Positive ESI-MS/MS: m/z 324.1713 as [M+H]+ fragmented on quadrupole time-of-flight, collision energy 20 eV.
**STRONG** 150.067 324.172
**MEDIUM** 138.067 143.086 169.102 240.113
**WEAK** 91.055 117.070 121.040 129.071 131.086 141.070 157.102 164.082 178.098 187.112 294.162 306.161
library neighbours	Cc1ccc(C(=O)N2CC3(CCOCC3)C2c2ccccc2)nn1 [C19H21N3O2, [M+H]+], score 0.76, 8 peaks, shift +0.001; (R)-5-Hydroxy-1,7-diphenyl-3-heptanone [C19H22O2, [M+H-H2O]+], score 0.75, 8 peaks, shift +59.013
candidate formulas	C12H21N9S (-0.1 ppm), C19H21N3O2 (+2.0 ppm), C13H26ClN3O4 (+8.8 ppm), C12H26N3O5P (+9.3 ppm); 28 CHNOPSFCl formulas within 10 ppm
formula	C19H21N3O2
smiles	Cc1ccc(C(=O)N2CC(c3ccccc3)C3COCCC32)nn1
